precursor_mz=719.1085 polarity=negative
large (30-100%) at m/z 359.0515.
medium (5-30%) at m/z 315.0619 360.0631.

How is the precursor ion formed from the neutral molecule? [2M-H]-. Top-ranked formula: C17H13FN2O4S. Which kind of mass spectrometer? Bruker timsTOF Pro 2. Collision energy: 20 eV. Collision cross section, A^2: 243.6.
